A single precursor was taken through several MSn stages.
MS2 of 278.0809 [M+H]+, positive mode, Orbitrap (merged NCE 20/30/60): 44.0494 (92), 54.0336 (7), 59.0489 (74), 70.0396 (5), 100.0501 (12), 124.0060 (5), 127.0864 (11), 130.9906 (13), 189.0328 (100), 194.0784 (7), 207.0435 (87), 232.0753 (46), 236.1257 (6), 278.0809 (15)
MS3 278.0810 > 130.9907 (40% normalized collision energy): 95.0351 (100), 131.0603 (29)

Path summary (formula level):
C9H16N3O5S+ -(C6H13NO3)-> C3H3N2O2S+
What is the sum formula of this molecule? C9H15N3O5S
Structure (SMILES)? COCCn1cc(S(=O)(=O)N(C)CC(=O)O)cn1
